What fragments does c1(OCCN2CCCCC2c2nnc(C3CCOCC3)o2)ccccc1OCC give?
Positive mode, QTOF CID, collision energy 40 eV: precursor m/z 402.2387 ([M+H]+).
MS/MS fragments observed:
(83.0735, 4); (96.0813, 3); (110.0968, 9); (111.1045, 8); (137.0599, 5); (248.1649, 100)
Collision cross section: 199.2
